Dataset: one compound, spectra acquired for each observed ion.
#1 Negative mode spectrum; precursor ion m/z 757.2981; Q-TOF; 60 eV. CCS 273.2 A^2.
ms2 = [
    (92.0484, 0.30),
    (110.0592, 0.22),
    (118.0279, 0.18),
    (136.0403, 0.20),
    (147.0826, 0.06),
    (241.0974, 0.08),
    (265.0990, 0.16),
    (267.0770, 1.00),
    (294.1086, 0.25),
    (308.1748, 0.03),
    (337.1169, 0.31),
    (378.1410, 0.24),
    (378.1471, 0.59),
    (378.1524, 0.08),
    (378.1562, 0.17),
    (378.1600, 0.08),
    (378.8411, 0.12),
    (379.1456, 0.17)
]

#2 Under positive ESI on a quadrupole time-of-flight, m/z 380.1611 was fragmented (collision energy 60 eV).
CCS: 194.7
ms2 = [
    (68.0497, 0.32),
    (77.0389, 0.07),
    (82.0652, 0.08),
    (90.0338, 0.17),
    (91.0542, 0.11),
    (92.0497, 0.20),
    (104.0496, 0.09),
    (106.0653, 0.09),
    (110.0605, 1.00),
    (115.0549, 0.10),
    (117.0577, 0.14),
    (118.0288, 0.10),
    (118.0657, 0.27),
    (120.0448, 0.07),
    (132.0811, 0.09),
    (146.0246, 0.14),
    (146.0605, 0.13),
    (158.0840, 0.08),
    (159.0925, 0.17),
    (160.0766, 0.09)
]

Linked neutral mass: 379.1527 from 757.2981 as [2M-H]-, 379.1538 from 380.1611 as [M+H]+
Suggest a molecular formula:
C21H21N3O4
What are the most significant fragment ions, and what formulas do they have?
from the [M+H]+ precursor, 118.0657 C8H8N+; 110.0605 C6H8NO+; 92.0497 C6H6N+; 90.0338 C6H4N+; 68.0497 C4H6N+
Q: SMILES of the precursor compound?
COc1cccc(NC(=O)c2cccc(NC(=O)Cc3c(C)noc3C)c2)c1
